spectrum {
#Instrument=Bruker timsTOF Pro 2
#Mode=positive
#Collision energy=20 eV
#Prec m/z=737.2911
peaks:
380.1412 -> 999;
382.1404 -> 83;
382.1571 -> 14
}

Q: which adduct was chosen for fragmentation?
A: [2M+Na]+
Q: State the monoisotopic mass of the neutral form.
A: 357.1511
Q: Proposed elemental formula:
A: C19H23N3O2S
